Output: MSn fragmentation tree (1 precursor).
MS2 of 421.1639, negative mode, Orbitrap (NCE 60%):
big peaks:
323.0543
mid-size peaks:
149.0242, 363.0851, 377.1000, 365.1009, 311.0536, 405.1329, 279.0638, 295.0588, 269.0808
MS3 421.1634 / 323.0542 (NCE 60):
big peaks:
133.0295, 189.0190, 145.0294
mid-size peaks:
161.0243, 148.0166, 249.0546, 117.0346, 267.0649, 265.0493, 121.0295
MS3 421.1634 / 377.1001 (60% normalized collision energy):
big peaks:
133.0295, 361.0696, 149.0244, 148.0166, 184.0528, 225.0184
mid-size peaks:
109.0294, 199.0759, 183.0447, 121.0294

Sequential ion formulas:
C25H25O6-, minus C3H8 gives C22H17O6-
{"adduct": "[M-H]-", "formula": "C25H26O6", "class": "Isoflavans", "np_class": "Shikimates and Phenylpropanoids > Isoflavonoids", "smiles": "c1(CC=C(C)C)c(O)c(CC=C(C)C)c(O)c2c(=O)c(-c3ccc(O)c(O)c3)coc12", "name": "6,8-Diprenylorobol", "reported_from": "Millettia pachycarpa, Flemingia macrophylla, Erythrina sigmoidea and 2 more"}
